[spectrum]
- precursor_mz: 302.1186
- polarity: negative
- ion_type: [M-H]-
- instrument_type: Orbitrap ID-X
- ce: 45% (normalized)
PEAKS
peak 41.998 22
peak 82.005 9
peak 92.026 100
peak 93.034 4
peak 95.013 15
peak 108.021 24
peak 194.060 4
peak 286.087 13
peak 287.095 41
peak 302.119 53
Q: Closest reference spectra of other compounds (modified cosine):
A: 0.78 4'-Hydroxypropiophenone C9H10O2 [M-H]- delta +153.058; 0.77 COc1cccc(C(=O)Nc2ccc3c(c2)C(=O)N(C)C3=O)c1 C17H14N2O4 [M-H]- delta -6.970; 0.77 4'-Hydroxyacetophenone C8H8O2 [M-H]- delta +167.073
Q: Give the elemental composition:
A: C20H17NO2
Q: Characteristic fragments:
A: 41.998 = cyanate
Q: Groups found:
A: amide, methoxy, benzene ring
Q: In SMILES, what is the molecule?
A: COc1cccc(C(=O)Nc2cccc(-c3ccccc3)c2)c1
Q: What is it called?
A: N-[1,1'-biphenyl]-3-yl-3-methoxybenzamide
